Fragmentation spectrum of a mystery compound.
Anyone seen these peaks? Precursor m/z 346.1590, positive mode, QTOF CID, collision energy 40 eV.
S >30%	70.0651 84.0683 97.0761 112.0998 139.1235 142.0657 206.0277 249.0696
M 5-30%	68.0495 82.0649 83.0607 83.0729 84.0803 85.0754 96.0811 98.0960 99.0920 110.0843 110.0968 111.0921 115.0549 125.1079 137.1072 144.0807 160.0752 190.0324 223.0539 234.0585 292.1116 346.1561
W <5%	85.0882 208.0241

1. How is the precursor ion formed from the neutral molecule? [M+H]+
2. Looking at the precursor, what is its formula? C18H24N3O2S+
3. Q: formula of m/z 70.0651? C4H8N+
4. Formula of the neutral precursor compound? C18H23N3O2S
5. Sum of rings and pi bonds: 9
6. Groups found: tertiary amine; sulfonamide; benzene ring; pyridine; piperazine
7. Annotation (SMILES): Cc1ccnc2c(S(=O)(=O)N3CCN(C4CCC4)CC3)cccc12
